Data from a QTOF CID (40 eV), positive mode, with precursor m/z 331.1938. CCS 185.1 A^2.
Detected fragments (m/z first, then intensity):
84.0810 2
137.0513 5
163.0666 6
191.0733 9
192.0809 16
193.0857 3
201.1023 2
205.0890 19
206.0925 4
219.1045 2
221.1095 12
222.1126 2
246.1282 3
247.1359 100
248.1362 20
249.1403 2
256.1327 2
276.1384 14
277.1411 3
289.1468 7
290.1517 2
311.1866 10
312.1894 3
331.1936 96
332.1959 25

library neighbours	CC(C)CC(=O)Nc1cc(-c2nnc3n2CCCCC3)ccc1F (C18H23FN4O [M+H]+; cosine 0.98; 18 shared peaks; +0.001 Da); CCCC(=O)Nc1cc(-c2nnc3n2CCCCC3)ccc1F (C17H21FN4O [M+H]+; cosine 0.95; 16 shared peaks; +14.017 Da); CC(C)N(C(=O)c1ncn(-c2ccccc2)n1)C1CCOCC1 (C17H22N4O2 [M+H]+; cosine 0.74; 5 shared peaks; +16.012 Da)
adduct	[M+H]+
formula	C18H23FN4O
fragments	311.1866 C18H23N4O+, 276.1384 C14H17FN4O+, 247.1359 C13H16FN4+, 205.0890 C10H10FN4+, 191.0733 C9H8FN4+
smiles	CCCCC(=O)Nc1cc(-c2nnc3n2CCCCC3)ccc1F
